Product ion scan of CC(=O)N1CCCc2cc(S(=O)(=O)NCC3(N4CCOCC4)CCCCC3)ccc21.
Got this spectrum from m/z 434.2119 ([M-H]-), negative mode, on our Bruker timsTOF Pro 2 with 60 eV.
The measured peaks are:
<peaks>
174.093 <100> <C11H12NO->
188.096 <5>
190.087 <6>
238.055 <92> <C11H12NO3S->
347.144 <3> <C18H23N2O3S->
434.216 <3> <C22H32N3O4S->
</peaks>
